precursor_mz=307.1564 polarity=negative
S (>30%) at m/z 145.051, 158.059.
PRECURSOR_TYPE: [M-H]-
Molecular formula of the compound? C18H20N4O
What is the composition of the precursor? C18H19N4O-
Which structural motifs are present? methoxy; benzene ring; pyridine; pyrimidine
Tentative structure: CCC(CNc1ncnc2cnccc12)(OC)c1ccccc1
MS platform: Orbitrap ID-X
Energy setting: 60% (normalized)
